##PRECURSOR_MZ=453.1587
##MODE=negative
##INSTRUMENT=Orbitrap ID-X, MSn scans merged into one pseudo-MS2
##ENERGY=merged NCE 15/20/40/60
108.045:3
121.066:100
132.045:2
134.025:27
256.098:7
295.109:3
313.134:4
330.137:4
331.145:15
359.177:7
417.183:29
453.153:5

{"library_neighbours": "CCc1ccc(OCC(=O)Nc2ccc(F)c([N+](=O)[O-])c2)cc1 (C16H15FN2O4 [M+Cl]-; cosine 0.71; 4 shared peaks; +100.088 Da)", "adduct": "[M+Cl]-", "neutral_mass": "418.1893", "candidate_formulas": "C25H26N2O4 (+0.1 ppm), C18H26N8O2S (-1.5 ppm), C20H29F3N2O2S (-2.1 ppm), C15H28Cl2N10 (+4.2 ppm), C16H25F3N8S (+4.3 ppm); 70 CHNOPSFCl formulas within 5 ppm", "formula": "C25H26N2O4", "neutral_losses": "ClH (hydrogen chloride) to 417.183", "groups": "amide, benzene ring", "smiles": "CCOc1ccccc1NC(=O)c1cccc(NC(=O)COc2c(C)cccc2C)c1"}
